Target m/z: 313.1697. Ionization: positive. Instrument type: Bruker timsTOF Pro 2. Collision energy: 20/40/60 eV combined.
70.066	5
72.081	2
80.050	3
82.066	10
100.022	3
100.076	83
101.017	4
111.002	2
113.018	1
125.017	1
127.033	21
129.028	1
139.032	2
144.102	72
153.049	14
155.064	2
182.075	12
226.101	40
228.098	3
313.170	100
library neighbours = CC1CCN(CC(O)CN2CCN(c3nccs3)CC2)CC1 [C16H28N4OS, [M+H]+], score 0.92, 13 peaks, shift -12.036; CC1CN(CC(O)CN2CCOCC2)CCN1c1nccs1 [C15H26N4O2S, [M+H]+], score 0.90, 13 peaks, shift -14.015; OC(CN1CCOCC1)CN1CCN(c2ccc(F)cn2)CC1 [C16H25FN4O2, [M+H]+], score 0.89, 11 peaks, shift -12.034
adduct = [M+H]+
formula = C14H24N4O2S
fragments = 226.101 C10H16N3OS+, 182.075 C8H12N3S+, 153.049 C7H9N2S+, 144.102 C7H14NO2+, 127.033 C5H7N2S+, 100.076 C5H10NO+, 82.066 C5H8N+, 70.066 C4H8N+
smiles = OC(CN1CCOCC1)CN1CCN(c2nccs2)CC1
